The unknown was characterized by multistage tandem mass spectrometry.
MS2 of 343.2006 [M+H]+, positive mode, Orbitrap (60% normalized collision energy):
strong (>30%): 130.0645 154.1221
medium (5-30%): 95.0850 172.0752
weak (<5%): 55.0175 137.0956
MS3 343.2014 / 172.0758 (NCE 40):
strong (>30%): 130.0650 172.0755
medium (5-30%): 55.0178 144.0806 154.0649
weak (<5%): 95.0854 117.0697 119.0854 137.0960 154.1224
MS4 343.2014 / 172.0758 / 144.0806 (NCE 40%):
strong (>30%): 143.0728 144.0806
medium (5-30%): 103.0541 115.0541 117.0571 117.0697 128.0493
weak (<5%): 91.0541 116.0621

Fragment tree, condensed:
C20H27N2O3+, minus C9H17NO2 gives C11H10NO+, minus CO gives C10H10N+
Formula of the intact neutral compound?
C20H26N2O3
What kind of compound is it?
Amino acids, peptides, and analogues
Resolved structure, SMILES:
O=C(O)CC1(CNC(=O)CCc2c[nH]c3ccccc23)CCCCC1
